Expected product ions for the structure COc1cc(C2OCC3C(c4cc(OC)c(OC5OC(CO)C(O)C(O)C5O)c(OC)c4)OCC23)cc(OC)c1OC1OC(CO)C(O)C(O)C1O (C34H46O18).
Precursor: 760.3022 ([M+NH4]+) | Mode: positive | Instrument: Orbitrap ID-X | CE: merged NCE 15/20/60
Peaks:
- S [30-100%]: 145.0649 [C10H9O+], 173.0599 [C11H9O2+], 205.0861 [C12H13O3+], 265.1071 [C14H17O5+]
- M [5-30%]: 167.0704 [C9H11O3+], 190.0627 [C11H10O3+], 217.0863 [C13H13O3+], 235.0967 [C13H15O4+]
